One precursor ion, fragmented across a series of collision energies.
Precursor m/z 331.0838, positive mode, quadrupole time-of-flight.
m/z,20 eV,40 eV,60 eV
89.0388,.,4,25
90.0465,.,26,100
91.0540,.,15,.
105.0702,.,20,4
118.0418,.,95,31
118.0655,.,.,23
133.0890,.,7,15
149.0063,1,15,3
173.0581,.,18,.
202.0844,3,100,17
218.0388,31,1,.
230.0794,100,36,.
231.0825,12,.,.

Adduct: [M+H]+
Formula: C13H13F3N4OS
Smiles: N(C)(CC(F)(F)F)C(=O)c1ccc(CSc2nnc[nH]2)cc1
Name: N-methyl-4-[(4H-1,2,4-triazol-3-ylsulfanyl)methyl]-N-(2,2,2-trifluoroethyl)benzamide
